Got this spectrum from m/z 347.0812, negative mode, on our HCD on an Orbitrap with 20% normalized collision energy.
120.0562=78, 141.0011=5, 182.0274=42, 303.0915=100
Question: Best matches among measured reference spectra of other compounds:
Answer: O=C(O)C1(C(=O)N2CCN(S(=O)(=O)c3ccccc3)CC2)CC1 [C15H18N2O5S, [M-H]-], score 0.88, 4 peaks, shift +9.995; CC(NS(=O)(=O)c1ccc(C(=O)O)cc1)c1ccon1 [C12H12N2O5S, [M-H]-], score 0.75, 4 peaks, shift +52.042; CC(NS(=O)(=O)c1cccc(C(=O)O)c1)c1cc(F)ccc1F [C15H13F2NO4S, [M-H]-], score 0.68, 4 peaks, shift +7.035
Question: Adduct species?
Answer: [M-H]-
Question: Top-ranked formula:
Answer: C15H16N4O4S
Question: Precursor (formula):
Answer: C15H15N4O4S-
Question: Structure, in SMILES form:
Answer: OC(=O)c1ccccc1S(=O)(=O)N1CCN(c2cnccn2)CC1
